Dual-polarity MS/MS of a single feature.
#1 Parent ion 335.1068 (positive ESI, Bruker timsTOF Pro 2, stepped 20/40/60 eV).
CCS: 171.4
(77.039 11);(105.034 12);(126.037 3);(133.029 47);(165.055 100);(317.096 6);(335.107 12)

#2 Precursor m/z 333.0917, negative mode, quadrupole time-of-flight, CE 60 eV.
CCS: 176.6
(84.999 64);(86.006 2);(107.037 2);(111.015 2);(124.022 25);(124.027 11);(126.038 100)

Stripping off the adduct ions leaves 334.0995 from 335.1068 as [M+H]+; 334.0990 from 333.0917 as [M-H]-.
1. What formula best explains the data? C16H18N2O4S
2. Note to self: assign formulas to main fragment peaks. from the [M+H]+ precursor, 317.096 C16H17N2O3S+; 165.055 C9H9O3+; 133.029 C8H5O2+; 105.034 C7H5O+; 77.039 C6H5+
3. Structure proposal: CCc1nc(CC(=O)NCc2ccc(OC)c(C(=O)O)c2)cs1
